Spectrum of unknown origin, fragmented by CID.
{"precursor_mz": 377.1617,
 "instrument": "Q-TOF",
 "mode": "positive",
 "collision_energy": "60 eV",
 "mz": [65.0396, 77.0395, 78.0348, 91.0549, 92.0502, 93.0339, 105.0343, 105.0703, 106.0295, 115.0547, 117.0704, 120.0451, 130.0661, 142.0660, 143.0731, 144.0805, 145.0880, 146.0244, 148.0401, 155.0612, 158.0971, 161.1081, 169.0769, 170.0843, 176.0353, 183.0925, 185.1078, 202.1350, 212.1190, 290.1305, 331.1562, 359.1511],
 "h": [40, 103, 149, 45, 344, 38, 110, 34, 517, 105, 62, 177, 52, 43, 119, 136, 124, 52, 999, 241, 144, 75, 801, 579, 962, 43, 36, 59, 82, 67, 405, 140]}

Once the [M+H]+ adduct is accounted for, M = 377.1617 - 1.0073 = 376.1544 Da.
Within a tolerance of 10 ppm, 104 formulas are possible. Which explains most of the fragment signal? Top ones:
C18H21FN4O4 -0.7 ppm, 83%
C19H25N2O4P -2.0 ppm, 84%
C12H22FN8O3P +2.1 ppm, 84%
C21H20N4O3 +2.3 ppm, 90%
C20H25ClN2O3 -2.5 ppm, 79%
We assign C21H20N4O3, which fits the MS/MS peaks best (+2.3 ppm; RDBE = 14).
Proposed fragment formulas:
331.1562 C20H19N4O+, loss of CH2O2
176.0353 C9H6NO3+, loss of C12H15N3
170.0843 C11H10N2+, loss of C10H11N2O3
169.0769 C11H9N2+, loss of C10H12N2O3
148.0401 C8H6NO2+, loss of C13H15N3O
120.0451 C7H6NO+, loss of C14H15N3O2
106.0295 C6H4NO+, loss of C15H17N3O2
92.0502 C6H6N+, loss of C15H15N3O3
78.0348 C5H4N+, loss of C16H17N3O3
Confirmed: O1CC(=O)Nc2cc(C(=O)Nc3cc(C)n(-c4cc(C)cc(C)c4)n3)ccc21 (C21H20N4O3).
